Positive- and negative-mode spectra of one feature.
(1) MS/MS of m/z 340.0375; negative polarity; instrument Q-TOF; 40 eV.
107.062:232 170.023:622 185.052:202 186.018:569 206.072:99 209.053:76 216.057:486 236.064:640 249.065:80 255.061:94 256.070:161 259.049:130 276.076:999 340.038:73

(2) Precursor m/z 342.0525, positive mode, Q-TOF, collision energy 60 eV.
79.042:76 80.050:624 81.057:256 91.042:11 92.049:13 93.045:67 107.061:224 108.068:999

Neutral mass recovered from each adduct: 341.0448 from 340.0375 as [M-H]-, 341.0452 from 342.0525 as [M+H]+.
Composition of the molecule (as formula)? C14H10F3N3O2S
What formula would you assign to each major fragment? from the [M+H]+ precursor, 108.068 C6H8N2+; 107.061 C6H7N2+; 93.045 C5H5N2+; 80.050 C5H6N+; 79.042 C5H5N+
Deduced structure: c1nccc(NS(=O)(=O)c2ccc(C#N)c(C(F)(F)F)c2)c1C
